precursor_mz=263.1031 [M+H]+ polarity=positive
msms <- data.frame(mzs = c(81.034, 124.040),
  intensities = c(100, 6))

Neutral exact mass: 262.0954. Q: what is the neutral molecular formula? C13H14N2O4. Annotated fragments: 124.040 C6H6NO2+; 81.034 C5H5O+. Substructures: amide; furan. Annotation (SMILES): CN(Cc1ccoc1)C(=O)c1noc2c1COCC2. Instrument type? Bruker timsTOF Pro 2. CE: 20/40/60 eV combined. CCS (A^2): 155.7.
